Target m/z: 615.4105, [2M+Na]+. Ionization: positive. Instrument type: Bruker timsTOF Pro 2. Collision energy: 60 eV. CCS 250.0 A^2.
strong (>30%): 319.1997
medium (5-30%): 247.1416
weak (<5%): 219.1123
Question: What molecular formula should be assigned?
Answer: C16H28N2O3
Question: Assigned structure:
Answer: COC1(C)CC(NC(=O)CCCNC(=O)C2CC2)C1(C)C
Question: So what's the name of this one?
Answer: 4-(cyclopropylformamido)-N-(3-methoxy-2,2,3-trimethylcyclobutyl)butanamide
